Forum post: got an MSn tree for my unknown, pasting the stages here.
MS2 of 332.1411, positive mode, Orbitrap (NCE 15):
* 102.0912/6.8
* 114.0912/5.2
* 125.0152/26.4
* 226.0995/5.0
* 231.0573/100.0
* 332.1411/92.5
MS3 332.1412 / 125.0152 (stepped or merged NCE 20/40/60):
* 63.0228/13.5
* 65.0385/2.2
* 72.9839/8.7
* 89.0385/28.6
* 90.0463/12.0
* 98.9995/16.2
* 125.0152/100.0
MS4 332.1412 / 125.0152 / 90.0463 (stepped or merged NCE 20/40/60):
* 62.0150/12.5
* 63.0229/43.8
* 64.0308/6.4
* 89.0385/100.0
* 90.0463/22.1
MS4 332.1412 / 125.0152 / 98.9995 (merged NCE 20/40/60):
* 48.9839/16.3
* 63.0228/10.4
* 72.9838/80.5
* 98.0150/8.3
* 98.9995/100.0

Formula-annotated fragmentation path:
C19H23ClNO2+, minus C12H17NO2 gives C7H6Cl+, minus Cl gives C7H6+
C19H23ClNO2+, minus C12H17NO2 gives C7H6Cl+, minus C2H2 gives C5H4Cl+
Identify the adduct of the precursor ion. [M+H]+
Neutral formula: C19H22ClNO2
Proposed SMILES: C1(CNCc2ccccc2OCc2ccc(Cl)cc2)CCCO1
Structure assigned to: N-{2-[(4-chlorobenzyl)oxy]benzyl}-N-(tetrahydro-2-furanylmethyl)amine
